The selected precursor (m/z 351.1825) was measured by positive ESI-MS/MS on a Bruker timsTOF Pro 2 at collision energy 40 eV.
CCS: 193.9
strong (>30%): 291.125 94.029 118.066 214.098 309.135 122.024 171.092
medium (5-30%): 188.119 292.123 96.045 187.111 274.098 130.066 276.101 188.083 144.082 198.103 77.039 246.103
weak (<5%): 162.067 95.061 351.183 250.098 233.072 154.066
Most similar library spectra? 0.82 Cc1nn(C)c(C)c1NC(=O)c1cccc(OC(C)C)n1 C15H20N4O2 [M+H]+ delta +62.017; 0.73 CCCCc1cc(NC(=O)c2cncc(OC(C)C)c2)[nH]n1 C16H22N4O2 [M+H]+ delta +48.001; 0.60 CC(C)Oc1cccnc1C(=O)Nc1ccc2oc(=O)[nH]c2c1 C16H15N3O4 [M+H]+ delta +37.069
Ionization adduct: [M+H]+
Top-ranked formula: C20H22N4O2
Structure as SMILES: Cc1nn(-c2ccccc2)c(C)c1NC(=O)c1cccc(OC(C)C)n1
